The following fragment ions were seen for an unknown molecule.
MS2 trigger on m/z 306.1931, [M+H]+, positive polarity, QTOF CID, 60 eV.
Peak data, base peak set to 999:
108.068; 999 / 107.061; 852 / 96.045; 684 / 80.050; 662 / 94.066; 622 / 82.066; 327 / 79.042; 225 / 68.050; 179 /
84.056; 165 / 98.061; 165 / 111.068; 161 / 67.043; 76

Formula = C15H23N5O2
Smiles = n1oc(C)c(CN2CC(OC)C(c3cn(C)nn3)C2)c1CC
